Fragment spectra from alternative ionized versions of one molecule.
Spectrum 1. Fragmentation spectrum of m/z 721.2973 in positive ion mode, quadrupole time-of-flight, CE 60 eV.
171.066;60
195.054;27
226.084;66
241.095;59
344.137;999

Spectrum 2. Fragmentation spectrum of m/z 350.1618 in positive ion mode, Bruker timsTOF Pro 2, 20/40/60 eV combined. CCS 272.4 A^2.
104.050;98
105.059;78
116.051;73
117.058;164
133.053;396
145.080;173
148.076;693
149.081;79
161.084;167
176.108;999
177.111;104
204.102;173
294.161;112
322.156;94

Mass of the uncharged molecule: 349.1540 from 721.2973 as [2M+Na]+, 349.1545 from 350.1618 as [M+H]+.
- Based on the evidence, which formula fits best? C19H19N5O2
- Major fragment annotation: from the [2M+Na]+ precursor, 226.084 C12H13NNaO2+; 171.066 C9H7N4+
- In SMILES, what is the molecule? O(C)c1ccc2c(c1)CCN2C(=O)C(C)n1nnc(-c2ccccc2)n1
